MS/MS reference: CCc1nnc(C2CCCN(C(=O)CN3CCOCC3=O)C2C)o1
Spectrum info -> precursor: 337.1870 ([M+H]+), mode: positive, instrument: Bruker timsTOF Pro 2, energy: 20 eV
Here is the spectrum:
Major:
142.0506 [C6H8NO3+] 196.1451 [C10H18N3O+]
Moderate:
114.0558 [C5H8NO2+]
Minor:
86.0607 [C4H8NO+] 153.1031 [C8H13N2O+] 337.1898 [C16H25N4O4+]
